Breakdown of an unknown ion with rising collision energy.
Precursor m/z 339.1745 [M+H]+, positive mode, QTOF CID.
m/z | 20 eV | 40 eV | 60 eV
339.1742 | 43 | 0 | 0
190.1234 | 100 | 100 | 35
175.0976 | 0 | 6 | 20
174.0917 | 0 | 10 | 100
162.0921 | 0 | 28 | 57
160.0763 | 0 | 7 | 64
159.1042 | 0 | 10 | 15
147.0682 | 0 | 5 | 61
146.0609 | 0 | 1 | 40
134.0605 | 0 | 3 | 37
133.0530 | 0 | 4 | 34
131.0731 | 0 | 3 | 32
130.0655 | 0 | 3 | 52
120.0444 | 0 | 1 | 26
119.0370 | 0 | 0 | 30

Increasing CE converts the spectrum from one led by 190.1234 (C12H16NO+) to one led by 174.0917 (C11H12NO+).
{"formula": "C17H26N2O3S", "smiles": "COc1ccccc1N1CCCC(NC2CCCS(=O)(=O)C2)C1"}
